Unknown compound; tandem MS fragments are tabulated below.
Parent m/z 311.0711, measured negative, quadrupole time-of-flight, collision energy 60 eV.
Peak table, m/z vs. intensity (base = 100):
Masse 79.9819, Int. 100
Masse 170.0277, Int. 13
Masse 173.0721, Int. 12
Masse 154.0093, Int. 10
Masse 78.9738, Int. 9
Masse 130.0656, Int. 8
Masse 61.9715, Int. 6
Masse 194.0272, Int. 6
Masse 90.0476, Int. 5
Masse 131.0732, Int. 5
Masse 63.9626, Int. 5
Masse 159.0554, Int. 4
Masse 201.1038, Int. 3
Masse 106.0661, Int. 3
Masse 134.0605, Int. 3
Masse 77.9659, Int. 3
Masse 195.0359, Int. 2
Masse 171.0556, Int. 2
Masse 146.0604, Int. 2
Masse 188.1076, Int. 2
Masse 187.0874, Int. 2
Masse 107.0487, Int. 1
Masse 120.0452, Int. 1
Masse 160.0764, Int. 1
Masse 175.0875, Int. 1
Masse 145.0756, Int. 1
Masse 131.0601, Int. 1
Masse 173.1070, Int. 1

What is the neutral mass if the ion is [M-H]-? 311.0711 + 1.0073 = 312.0784 Da.
Accurate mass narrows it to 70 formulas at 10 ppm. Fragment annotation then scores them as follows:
C12H14FN4O3P -1.2 ppm, 97%
C13H16N2O5S +1.2 ppm, 100%
C8H17ClN6O3S +4.0 ppm, 94%
C9H15F2N4O4P -4.9 ppm, 95%
In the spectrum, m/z 63.9626 is attributed to O2S- from C13H16N2O5S, which C12H14FN4O3P cannot reproduce.
Formula C13H16N2O5S matches the most product ion signal (+1.2 ppm, 7 rings plus double bonds).
My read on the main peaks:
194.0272 C9H8NO2S-, loss of C4H7NO3
170.0277 C7H8NO2S-, loss of C6H7NO3
154.0093 C7H6O2S-, loss of C6H9N2O3
130.0656 C9H8N-, loss of C4H7NO5S
90.0476 C7H6-, loss of C6H9N2O5S
79.9819 H2NO2S-, loss of C13H13NO3
78.9738 HNO2S-, loss of C13H14NO3
63.9626 O2S-, loss of C13H15N2O3
61.9715 NOS-, loss of C13H15NO4
It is (2R)-1-(3-methyl-4-sulfamoylbenzoyl)pyrrolidine-2-carboxylic acid, C13H16N2O5S; SMILES string Cc1cc(C(=O)N2CCCC2C(=O)O)ccc1S(N)(=O)=O.
